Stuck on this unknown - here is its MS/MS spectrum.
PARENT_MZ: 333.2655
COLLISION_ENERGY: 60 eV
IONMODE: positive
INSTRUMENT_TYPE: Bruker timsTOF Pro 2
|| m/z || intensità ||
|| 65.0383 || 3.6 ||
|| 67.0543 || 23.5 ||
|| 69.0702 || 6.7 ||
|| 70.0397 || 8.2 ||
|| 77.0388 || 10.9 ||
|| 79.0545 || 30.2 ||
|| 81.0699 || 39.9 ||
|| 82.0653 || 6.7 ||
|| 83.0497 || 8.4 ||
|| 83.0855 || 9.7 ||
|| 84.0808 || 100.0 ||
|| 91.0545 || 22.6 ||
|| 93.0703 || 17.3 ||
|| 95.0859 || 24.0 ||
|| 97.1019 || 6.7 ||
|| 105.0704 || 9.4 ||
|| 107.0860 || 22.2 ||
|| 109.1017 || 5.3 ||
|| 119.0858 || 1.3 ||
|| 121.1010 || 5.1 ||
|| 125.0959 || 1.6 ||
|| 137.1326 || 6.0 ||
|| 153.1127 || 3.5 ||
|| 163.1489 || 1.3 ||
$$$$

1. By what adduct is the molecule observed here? [M+H]+
2. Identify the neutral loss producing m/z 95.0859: C12H22N4O
3. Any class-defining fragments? 84.0808 = tetrahydropyridinium (piperidine type)
4. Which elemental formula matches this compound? C19H32N4O
5. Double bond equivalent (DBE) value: 6
6. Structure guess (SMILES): CC(C)(C)C1CCC(CC(=O)N2CCC(n3cncn3)CC2)CC1
7. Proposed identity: 2-(4-tert-butylcyclohexyl)-1-[4-(1H-1,2,4-triazol-1-yl)piperidin-1-yl]ethan-1-one
